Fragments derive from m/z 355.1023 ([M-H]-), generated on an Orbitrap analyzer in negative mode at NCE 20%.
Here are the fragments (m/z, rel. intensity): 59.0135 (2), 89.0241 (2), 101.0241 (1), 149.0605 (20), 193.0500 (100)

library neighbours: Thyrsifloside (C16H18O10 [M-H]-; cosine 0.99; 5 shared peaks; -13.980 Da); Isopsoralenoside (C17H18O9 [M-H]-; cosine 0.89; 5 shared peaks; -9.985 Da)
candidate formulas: C7H17ClF4N8O2 (-0.9 ppm), C10H13FN10O4 (-2.7 ppm), C18H17FN4OS (-3.2 ppm), C16H20O9 (-3.2 ppm); 54 CHNOPSFCl formulas within 5 ppm
formula: C16H20O9
fragments: 193.0500 C10H9O4-; 149.0605 C9H9O2-
neutral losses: C6H10O5 (an anhydrohexose) to 193.0500
class: Carbohydrates and carbohydrate conjugates
smiles: COc1ccc(C=CC(=O)O)c(OC2OC(CO)C(O)C(O)C2O)c1
